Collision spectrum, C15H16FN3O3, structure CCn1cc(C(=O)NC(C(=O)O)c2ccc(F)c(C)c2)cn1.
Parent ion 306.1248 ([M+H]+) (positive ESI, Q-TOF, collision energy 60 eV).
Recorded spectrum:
(68.0130 3); (95.0242 100) (C4H3N2O+); (109.0452 6) (C7H6F+); (111.0612 3) (C7H8F+); (123.0555 14) (C6H7N2O+)
